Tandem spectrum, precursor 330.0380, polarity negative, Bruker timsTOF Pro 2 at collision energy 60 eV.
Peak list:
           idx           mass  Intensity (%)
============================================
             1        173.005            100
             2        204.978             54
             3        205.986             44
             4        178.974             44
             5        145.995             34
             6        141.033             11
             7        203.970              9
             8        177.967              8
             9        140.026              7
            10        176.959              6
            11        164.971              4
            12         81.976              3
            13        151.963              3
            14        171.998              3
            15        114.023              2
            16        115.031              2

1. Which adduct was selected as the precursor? [M-H]-
2. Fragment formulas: 205.986 C8H4N3S2-; 203.970 C8H2N3S2-
3. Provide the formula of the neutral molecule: C15H13N3O2S2
4. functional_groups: amide; benzene ring; thiazole
5. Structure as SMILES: C=CC1OCCC1C(=O)Nc1nc2ccc3scnc3c2s1
